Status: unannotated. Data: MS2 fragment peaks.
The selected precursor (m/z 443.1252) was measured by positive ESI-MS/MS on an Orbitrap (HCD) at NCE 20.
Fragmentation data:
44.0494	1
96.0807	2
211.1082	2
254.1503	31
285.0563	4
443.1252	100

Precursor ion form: [M+H]+
Molecular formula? C19H24Cl2N4O4
Annotated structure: COCCN1C(=O)CN(C2CCN(CC(=O)Nc3ccc(Cl)c(Cl)c3)CC2)C1=O
